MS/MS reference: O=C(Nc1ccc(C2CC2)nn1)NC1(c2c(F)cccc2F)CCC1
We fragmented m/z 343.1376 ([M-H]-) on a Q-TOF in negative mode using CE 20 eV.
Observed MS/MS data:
1) 134.0726, int 100
2) 280.1259, int 18
3) 159.0677, int 11
CCS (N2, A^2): 199.0
